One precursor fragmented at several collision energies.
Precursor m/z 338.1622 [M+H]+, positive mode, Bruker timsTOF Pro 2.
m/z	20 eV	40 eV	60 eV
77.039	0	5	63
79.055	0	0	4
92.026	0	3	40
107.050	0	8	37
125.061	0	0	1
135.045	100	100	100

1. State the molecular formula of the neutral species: C18H19N5O2
2. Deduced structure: COc1ccc(C(=O)Nc2ccccc2-c2nnnn2C(C)C)cc1
3. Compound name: 4-methoxy-N-{2-[1-(propan-2-yl)-1H-1,2,3,4-tetrazol-5-yl]phenyl}benzamide
